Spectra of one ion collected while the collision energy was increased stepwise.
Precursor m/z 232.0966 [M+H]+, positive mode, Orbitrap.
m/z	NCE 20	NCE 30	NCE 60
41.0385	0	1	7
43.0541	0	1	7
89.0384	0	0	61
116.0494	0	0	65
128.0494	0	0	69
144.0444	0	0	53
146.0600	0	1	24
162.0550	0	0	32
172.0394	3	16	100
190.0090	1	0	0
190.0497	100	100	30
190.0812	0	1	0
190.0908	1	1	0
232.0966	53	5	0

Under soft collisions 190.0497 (C10H8NO3+) leads; under hard collisions 172.0394 (C10H6NO2+) leads.
- Major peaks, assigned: 190.0497 C10H8NO3+, 172.0394 C10H6NO2+, 162.0550 C9H8NO2+, 146.0600 C9H8NO+, 144.0444 C9H6NO+, 128.0494 C9H6N+, 116.0494 C8H6N+
- Write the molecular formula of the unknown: C13H13NO3
- What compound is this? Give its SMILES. c1(C(=O)O)cn(C(C)C)c(=O)c2ccccc12
